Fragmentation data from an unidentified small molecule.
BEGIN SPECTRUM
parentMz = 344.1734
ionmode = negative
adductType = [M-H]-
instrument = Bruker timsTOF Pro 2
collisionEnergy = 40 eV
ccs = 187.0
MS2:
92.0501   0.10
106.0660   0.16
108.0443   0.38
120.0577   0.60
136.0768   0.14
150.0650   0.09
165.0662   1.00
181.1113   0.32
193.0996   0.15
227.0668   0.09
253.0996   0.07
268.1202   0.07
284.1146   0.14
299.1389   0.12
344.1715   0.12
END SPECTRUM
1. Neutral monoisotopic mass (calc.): 345.1801
2. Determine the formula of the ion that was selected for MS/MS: C17H22N5O3-
3. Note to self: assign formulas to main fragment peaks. 284.1146 C14H14N5O2-, 193.0996 C10H13N2O2-, 181.1113 C8H13N4O-, 165.0662 C8H9N2O2-, 136.0768 C8H10NO-, 120.0577 C6H6N3-, 108.0443 C6H6NO-, 106.0660 C7H8N-
4. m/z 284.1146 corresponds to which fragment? C14H14N5O2-
5. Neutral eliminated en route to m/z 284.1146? C3H8O
6. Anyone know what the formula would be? C17H23N5O3
7. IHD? 9
8. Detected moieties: amide; pyridine
9. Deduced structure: C1COC(CN(C)C(=O)c2c(C)ccnc2OCC)C1c1ncn[nH]1
10. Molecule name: 2-ethoxy-N,4-dimethyl-N-{[(2S,3S)-3-(1H-1,2,4-triazol-5-yl)oxolan-2-yl]methyl}pyridine-3-carboxamide
